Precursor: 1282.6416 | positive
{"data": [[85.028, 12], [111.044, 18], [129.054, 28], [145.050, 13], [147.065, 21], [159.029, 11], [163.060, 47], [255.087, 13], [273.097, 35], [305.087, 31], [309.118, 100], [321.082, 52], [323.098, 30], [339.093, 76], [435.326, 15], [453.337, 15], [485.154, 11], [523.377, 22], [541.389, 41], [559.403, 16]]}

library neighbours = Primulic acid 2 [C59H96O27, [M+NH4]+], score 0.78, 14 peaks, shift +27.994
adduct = [M+NH4]+
neutral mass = 1264.6088
formula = C60H96O28
groups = carboxylic acid; ester; alcohol; glycoside
smiles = CC(=O)OC1C(OC(=O)C(C)C)C2(CO)C(CC1(C)C)C1=CCC3C4(C)CCC(OC5OC(C)C(OC6OC(C(=O)O)C(O)C(OC7OC(CO)C(O)C(O)C7OC7OC(CO)C(O)C(O)C7O)C6O)C(O)C5O)C(C)(C)C4CCC3(C)C1(C)C(O)C2O
instrument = Orbitrap ID-X
collision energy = NCE 15%
